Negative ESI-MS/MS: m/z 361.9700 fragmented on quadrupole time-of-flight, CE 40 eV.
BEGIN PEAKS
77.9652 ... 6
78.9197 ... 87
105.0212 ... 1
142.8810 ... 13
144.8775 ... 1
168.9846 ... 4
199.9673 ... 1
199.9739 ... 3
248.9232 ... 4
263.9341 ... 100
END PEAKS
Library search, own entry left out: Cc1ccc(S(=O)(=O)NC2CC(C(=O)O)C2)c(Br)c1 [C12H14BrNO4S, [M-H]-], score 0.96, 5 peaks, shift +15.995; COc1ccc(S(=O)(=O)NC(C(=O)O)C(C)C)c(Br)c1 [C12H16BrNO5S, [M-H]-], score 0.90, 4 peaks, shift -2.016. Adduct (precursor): [M-H]-. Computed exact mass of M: 362.9776. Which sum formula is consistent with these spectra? C12H14BrNO5S. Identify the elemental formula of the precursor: C12H13BrNO5S-. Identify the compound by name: 3-(2-bromo-5-methoxybenzenesulfonamido)cyclobutane-1-carboxylic acid. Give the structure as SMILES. COc1ccc(Br)c(S(=O)(=O)NC2CC(C(=O)O)C2)c1.
